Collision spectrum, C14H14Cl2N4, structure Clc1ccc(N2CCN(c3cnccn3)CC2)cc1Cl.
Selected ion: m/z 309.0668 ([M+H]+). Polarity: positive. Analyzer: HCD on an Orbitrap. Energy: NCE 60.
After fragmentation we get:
122.0710 100 C6H8N3+
95.0600 85
171.9715 74 C7H4Cl2N+
82.0522 72 C4H6N2+
81.0444 54 C4H5N2+
153.0337 39 C8H8ClN+
152.0259 24 C8H7ClN+
